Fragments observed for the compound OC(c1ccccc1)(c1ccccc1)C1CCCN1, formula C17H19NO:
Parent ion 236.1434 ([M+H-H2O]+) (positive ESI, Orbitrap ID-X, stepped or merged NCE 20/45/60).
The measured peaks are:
Major [30-100%]: 236.1434
Moderate [5-30%]: 91.0538, 117.0568, 130.0646, 158.0960, 167.0852, 179.0852, 208.1118
Minor [0-5%]: 115.0539, 116.0490, 152.0614, 165.0696, 178.0773, 191.0852, 206.0963
